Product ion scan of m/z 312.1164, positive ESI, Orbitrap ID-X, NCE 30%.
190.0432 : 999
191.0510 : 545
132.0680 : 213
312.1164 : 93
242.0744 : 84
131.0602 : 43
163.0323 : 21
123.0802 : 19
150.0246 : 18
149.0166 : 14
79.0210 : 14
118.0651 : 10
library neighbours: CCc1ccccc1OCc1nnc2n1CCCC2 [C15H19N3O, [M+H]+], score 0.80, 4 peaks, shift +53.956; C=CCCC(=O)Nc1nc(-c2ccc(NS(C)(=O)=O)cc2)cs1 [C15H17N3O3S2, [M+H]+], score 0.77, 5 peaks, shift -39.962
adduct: [M+H-H2O]+
formula: C17H19N3O2S
fragments: 191.0510 C9H9N3S+, 190.0432 C9H8N3S+, 132.0680 C8H8N2+
smiles: Cc1ccc(C)c(OCC(=O)NNC(=S)Nc2ccccc2)c1
name: 2-[(2,5-dimethylphenoxy)acetyl]-N-phenylhydrazinecarbothioamide
